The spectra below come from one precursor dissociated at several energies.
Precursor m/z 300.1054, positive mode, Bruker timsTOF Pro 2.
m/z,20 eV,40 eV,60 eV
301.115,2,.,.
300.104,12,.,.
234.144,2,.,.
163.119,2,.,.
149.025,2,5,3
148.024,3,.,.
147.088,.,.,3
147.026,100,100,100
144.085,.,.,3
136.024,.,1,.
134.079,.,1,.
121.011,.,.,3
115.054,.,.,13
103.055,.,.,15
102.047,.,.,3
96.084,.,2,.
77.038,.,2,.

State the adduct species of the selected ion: [M+H-H2O]+. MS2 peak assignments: 147.026 C9H7S+. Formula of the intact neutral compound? C17H19NO3S. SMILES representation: CN(Cc1csc2ccccc12)C(=O)C1CCC(C(=O)O)C1.
